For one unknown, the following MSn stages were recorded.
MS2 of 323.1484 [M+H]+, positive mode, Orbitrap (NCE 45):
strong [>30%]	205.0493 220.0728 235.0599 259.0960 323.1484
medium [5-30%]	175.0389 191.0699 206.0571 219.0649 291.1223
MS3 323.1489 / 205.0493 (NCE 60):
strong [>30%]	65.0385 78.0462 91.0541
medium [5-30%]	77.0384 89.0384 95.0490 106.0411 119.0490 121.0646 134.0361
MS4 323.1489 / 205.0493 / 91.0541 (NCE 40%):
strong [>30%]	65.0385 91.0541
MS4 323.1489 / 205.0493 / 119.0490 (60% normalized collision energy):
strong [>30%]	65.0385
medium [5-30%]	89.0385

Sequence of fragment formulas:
C17H23O6+, minus C6H14O2 gives C11H9O4+
{"formula": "C17H22O6", "np_class": "Shikimates and Phenylpropanoids / Coumarins / Simple coumarins", "smiles": "COc1cc2oc(=O)ccc2c(OC)c1CC(O)C(C)(C)OC", "name": "6-[(2S)-2-hydroxy-3-methoxy-3-methylbutyl]-5,7-dimethoxychromen-2-one"}
